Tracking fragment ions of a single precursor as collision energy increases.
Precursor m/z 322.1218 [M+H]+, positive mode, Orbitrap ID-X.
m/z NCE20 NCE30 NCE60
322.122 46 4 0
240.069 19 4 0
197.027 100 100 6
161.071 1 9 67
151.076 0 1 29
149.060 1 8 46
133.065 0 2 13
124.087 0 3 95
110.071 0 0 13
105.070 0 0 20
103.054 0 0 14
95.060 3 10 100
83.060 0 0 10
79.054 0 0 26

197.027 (C9H9O3S+) dominates at low energy and 95.060 (C5H7N2+) at high energy.
1. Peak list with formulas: 240.069 C11H14NO3S+, 197.027 C9H9O3S+, 133.065 C9H9O+, 124.087 C6H10N3+, 110.071 C5H8N3+, 105.070 C8H9+, 103.054 C8H7+, 95.060 C5H7N2+
2. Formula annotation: C15H19N3O3S
3. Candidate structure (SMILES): CC1Cc2cc(S(=O)(=O)N(C)Cc3cnn(C)c3)ccc2O1
